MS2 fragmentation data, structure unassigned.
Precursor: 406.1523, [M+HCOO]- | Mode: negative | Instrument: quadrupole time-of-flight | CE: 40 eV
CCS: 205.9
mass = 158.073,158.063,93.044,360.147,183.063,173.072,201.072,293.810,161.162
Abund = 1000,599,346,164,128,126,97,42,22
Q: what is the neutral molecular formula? C20H19N5O2. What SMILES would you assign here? Cc1c(C(=O)N2CCc3c(cccc3C(N)=O)C2)cnn1-c1ccncc1.
